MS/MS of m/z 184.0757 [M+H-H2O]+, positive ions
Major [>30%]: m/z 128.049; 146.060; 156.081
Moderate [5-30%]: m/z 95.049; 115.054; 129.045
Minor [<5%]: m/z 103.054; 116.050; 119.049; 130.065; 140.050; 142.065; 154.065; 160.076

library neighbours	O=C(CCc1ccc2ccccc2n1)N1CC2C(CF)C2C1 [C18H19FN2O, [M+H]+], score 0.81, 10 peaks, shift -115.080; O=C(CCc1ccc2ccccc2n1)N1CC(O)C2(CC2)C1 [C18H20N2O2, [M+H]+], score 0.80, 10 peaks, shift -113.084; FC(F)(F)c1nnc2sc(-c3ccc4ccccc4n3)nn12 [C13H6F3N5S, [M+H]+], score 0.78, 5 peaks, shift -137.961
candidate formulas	C12H11NO2 (0.0 ppm), C4H13ClFN5O (-1.4 ppm), C5H11N7S (-3.4 ppm), C7H12ClN5 (+4.3 ppm), C7H14F3NS (-4.6 ppm)
formula	C12H11NO2
fragments	156.081 C11H10N+, 154.065 C11H8N+, 142.065 C10H8N+, 140.050 C10H6N+, 128.049 C9H6N+
rdbe	8
name	2-quinolinepropanoic acid
smiles	O=C(O)CCc1ccc2ccccc2n1
instrument	Orbitrap ID-X
collision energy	NCE 60
